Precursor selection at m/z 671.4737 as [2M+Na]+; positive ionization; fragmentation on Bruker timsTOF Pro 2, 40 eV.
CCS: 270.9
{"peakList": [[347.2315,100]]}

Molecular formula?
C18H32N2O3
Give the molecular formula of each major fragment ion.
347.2315 C18H32N2NaO3+
